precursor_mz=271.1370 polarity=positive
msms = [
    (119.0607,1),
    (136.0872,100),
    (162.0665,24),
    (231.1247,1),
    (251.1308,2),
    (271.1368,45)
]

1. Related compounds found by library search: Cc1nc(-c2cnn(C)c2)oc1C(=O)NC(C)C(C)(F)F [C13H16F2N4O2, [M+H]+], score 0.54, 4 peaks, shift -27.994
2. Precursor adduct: [M+H]+
3. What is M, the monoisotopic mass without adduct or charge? 270.1292
4. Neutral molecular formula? C12H16F2N4O
5. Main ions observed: 162.0665 C8H8N3O+; 136.0872 C7H10N3+
6. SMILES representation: CC(NC(=O)Nc1ccc(C2CC2)nn1)C(C)(F)F
7. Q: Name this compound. 1-(6-cyclopropylpyridazin-3-yl)-3-(3,3-difluorobutan-2-yl)urea
8. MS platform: Bruker timsTOF Pro 2
9. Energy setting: 20 eV
10. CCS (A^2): 163.0
